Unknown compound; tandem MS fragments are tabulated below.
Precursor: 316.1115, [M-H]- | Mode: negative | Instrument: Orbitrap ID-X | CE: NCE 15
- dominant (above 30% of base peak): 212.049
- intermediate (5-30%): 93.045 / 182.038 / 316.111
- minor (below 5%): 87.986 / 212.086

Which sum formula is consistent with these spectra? C16H19N3O2S
Detected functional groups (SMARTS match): sulfonamide; benzene ring; pyridine
Known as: 2-phenyl-N-[1-(pyridin-2-yl)azetidin-3-yl]ethane-1-sulfonamide
Top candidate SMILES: O=S(=O)(CCc1ccccc1)NC1CN(c2ccccn2)C1
